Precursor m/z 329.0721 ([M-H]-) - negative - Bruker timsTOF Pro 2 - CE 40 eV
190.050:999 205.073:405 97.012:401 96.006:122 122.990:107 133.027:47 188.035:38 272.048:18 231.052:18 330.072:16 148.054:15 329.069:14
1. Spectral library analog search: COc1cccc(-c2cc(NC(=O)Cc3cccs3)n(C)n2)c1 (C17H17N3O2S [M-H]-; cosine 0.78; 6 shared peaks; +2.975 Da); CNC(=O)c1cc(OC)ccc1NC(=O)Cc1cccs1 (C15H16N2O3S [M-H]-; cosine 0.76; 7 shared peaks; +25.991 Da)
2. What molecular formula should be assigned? C15H14N4O3S
3. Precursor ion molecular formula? C15H13N4O3S-
4. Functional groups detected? amide; pyridine; thiophene; pyrimidine
5. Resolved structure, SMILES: Cn1c(=O)c2cc(NC(=O)Cc3cccs3)cnc2n(C)c1=O
